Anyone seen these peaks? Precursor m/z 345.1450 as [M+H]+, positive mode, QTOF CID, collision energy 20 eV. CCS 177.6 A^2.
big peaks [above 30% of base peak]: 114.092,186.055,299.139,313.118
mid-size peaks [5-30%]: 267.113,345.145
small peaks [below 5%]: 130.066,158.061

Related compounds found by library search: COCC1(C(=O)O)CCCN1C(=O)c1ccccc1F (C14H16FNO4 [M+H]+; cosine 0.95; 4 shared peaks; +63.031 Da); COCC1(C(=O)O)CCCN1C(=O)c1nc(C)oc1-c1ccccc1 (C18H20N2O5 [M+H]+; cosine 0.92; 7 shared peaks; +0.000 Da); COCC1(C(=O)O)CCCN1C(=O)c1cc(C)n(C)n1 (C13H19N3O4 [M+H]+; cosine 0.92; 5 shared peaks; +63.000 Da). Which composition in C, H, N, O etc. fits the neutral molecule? C18H20N2O5. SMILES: COCC1(C(=O)O)CCCN1C(=O)c1ncoc1-c1ccc(C)cc1.
